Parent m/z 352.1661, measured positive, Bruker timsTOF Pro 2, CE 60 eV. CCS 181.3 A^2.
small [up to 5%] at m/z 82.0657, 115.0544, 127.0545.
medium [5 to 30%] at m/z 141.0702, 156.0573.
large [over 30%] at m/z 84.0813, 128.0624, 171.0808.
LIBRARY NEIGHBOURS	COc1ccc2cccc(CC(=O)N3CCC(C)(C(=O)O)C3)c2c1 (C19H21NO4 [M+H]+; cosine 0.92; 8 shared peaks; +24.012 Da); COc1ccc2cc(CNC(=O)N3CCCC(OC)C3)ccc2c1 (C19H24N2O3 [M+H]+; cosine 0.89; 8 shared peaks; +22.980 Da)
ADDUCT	[M+H]+
FORMULA	C20H21N3O3
DIAGNOSTIC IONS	84.0813 = tetrahydropyridinium (piperidine type)
SMILES	COc1ccc2cccc(CC(=O)N3CCCCC3c3ncon3)c2c1
